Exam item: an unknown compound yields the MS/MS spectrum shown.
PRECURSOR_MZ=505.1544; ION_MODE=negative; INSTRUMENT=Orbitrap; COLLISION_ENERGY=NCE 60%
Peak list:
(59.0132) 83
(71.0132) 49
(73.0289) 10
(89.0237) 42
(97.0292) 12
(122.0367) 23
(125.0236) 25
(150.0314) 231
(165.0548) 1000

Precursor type [M+HCOO]-; M(neutral) = 505.1544 - 44.9982 = 460.1562 Da.
Considering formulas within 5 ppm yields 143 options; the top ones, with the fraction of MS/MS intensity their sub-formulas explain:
C17H28N6O5S2 -0.1 ppm, 100%
C21H30Cl2F4O2 +0.6 ppm, 100%
C17H20N10O6 -1.2 ppm, 100%
C18H27F3O10 +1.2 ppm, 100%
C20H28O12 -4.1 ppm, 100%
Parsimony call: C20H28O12 (-4.1 ppm, RDBE 7) beats C17H20N10O6, which covers the fragments equally but needs more heteroatom kinds.
Formulas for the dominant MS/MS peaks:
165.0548 C9H9O3-, loss of C12H20O11
150.0314 C8H6O3-, loss of C13H23O11
89.0237 C3H5O3-, loss of C18H24O11
71.0132 C3H3O2-, loss of C18H26O12
59.0132 C2H3O2-, loss of C19H26O12; acetate or sugar cross-ring ion
Product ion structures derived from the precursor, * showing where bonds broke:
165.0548 *Oc1cc(OC)ccc1C(C)=O
71.0132 *CC(*)(O)CO
Biosynthetic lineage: Polyketides > Phloroglucinols
Detected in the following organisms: Paeonia suffruticosa
The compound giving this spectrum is Apiopaeonoside, C20H28O12, SMILES COc1ccc(C(C)=O)c(OC2OC(COC3OCC(O)(CO)C3O)C(O)C(O)C2O)c1.
Mirror-image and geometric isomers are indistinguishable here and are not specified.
